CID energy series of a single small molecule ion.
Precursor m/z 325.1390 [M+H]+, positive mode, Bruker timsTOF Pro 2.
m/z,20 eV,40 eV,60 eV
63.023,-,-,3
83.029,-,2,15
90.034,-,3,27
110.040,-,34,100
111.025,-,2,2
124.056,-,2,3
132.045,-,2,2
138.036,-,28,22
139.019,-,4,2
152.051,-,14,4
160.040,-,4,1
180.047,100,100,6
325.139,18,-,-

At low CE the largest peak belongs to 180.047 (C9H7FNO2+); by high CE, 110.040 (C6H5FN+) is largest.
FRAGMENTS: 180.047 C9H7FNO2+, 152.051 C8H7FNO+, 138.036 C7H5FNO+, 110.040 C6H5FN+, 90.034 C6H4N+
FORMULA: C16H21FN2O2S
SMILES: O=C(C)Nc1cc(C(=O)N2CCSC(C(C)C)C2)ccc1F
